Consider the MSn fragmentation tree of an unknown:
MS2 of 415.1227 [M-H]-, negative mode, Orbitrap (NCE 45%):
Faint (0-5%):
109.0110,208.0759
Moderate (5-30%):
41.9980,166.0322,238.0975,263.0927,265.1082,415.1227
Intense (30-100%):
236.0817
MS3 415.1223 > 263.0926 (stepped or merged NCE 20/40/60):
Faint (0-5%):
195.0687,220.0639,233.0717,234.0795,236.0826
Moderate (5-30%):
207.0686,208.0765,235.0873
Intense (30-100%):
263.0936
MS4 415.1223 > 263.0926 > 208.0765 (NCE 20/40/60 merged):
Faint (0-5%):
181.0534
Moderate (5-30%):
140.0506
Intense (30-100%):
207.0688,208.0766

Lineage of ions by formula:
C23H19N4O2S- -(C8H8OS)-> C15H11N4O-
What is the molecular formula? C23H20N4O2S. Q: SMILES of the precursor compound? O=C(CSc1ccccc1)N1CCc2nc3cc(-c4ccccc4)[nH]n3c(=O)c2C1.
